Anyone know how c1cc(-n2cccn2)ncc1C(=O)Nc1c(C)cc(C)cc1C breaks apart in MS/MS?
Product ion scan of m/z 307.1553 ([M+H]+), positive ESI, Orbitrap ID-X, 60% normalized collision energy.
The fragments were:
172.0502 / 100 = C9H6N3O+
144.0552 / 33 = C8H6N3+
117.0568 / 16 = C8H7N+
119.0851 / 13 = C9H11+
145.0630 / 12 = C8H7N3+
91.0538 / 12
134.0960 / 12 = C9H12N+
117.0443 / 11
135.0549 / 8
69.0443 / 7 = C3H5N2+
146.0708 / 6 = C8H8N3+
206.0836 / 6 = C14H10N2+
